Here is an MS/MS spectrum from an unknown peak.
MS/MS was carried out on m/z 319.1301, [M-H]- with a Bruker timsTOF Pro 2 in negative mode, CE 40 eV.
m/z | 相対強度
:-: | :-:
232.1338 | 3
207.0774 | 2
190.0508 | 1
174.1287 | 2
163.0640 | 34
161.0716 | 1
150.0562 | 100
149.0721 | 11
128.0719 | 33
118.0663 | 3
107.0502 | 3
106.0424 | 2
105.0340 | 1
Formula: C16H20N2O5
Smiles: N1(C(=O)COc2ccc(CC(N)=O)cc2)CCC(C)(C(=O)O)C1
